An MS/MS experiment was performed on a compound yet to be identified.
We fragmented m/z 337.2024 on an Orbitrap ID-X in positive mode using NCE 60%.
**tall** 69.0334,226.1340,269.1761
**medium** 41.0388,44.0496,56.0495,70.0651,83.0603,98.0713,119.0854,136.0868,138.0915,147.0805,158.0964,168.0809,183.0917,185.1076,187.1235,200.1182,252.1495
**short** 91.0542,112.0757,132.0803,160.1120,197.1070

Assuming [M+H]+, subtracting the adduct gives 337.2024 - 1.0073 = 336.1951 Da for the neutral.
Formula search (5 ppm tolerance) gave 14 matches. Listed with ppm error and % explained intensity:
C20H24N4O +0.3 ppm, 100%
C10H22F2N10O +1.5 ppm, 95%
C12H28N6O3S +2.3 ppm, 77%
C13H21FN10 +4.9 ppm, 79%
Chosen: C20H24N4O. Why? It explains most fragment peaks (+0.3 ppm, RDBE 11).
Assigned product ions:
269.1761 C16H21N4+, loss of C4H4O
226.1340 C14H16N3+, loss of C6H9NO
83.0603 C4H7N2+, loss of C16H18N2O
70.0651 C4H8N+, loss of C16H17N3O
69.0334 C4H5O+, loss of C16H20N4
Bond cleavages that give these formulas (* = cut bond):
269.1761 *N1CCN(c2ccc(-c3ccc(C)cc3C)nn2)CC1
83.0603 *N1CCN(*)CC1
69.0334 *C(=O)C1CC1
Structure: Cc1ccc(-c2ccc(N3CCN(C(=O)C4CC4)CC3)nn2)c(C)c1 (C20H24N4O).
